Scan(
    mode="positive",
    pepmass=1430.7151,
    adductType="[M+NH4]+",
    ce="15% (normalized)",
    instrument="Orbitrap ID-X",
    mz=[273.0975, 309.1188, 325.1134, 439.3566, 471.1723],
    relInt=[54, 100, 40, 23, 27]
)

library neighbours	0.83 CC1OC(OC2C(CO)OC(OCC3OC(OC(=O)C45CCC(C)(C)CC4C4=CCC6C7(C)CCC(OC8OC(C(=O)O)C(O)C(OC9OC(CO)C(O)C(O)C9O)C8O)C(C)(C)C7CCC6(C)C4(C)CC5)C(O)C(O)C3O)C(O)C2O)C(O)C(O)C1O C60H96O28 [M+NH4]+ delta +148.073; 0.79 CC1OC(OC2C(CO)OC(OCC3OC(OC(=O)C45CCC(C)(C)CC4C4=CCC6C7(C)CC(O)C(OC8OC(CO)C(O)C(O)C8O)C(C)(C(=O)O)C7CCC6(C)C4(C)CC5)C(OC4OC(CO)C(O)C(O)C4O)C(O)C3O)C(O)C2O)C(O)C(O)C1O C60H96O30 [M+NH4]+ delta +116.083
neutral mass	1412.6824
formula	C66H108O32
fragments	471.1723 C18H31O14+, 325.1134 C12H21O10+, 309.1188 C12H21O9+, 273.0975 C12H17O7+
class	Terpene glycosides
smiles	CC1OC(OC2C(CO)OC(OCC3OC(OC(=O)C45CCC(C)(C)CC4C4=CCC6C7(C)CCC(OC8OC(CO)C(O)C(OC9OC(CO)C(O)C(O)C9O)C8O)C(C)(C)C7CCC6(C)C4(C)CC5)C(O)C(O)C3O)C(O)C2O)C(O)C(O)C1OC1OC(CO)C(O)C(O)C1O
